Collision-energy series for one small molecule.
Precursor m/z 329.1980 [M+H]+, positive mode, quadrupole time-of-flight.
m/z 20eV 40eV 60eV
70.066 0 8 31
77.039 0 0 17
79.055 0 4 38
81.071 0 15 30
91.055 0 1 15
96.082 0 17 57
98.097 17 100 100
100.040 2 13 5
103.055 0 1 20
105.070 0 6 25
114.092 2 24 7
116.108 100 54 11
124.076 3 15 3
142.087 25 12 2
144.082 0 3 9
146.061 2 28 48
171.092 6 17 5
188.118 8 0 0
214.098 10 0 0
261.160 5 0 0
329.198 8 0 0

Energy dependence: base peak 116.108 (C6H14NO+) at low CE -> 98.097 (C6H12N+) at high CE.
Major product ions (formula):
214.098 C12H12N3O+, 171.092 C11H11N2+, 146.061 C9H8NO+, 142.087 C7H12NO2+, 124.076 C7H10NO+, 116.108 C6H14NO+, 114.092 C6H12NO+, 105.070 C8H9+
Give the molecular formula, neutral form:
C18H24N4O2
What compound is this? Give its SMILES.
CC1CC(O)CCN1C(=O)NCc1cccc(Cn2cccn2)c1
